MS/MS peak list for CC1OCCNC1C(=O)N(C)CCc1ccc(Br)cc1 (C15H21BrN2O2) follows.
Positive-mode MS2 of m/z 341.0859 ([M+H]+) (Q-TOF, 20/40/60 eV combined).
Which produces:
HIGH, >30% | 100.0762 / 214.0233 / 341.0865
MID, 5-30% | 82.0661 / 104.0626 / 182.9812
LOW, <5% | 72.0819 / 80.0505
